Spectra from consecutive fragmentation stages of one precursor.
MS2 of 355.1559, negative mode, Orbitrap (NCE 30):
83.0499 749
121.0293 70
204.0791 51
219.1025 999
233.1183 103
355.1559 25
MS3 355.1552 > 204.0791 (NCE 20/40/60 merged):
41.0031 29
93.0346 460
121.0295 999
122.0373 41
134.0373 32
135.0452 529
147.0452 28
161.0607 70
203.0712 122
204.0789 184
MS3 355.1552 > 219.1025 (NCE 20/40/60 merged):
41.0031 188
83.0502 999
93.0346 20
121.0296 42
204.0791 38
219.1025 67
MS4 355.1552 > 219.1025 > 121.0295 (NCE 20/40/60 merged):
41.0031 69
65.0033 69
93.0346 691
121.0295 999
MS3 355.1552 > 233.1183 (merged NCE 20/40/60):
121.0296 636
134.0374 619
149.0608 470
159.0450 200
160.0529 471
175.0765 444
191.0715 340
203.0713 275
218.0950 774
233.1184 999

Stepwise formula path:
C21H23O5- -(C9H11O2)-> C12H12O3-
C21H23O5- -(C8H8O2)-> C13H15O3- -(C6H10O)-> C7H5O2-
C21H23O5- -(C7H6O2)-> C14H17O3-
1. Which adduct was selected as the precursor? [M-H]-
2. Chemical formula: C21H24O5
3. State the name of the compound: Gingerenone A
4. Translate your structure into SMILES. COc1cc(CCC=CC(=O)CCc2ccc(O)c(OC)c2)ccc1O
